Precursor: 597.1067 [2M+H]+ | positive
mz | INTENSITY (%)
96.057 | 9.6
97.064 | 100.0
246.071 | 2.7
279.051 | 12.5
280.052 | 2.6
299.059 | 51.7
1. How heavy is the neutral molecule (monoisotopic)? 298.0500
2. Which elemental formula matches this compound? C12H9F3N4S
3. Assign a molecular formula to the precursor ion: C24H19F6N8S2+
4. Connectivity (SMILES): Cn1cnnc1CSc1ccc(C#N)c(C(F)(F)F)c1
5. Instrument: Bruker timsTOF Pro 2
6. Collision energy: 60 eV
7. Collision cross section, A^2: 209.8
